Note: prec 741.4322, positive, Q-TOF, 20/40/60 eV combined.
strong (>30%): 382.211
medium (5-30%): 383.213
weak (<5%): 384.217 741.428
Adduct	[2M+Na]+
Formula	C20H29N3O3
Fragments	382.211 C20H29N3NaO3+
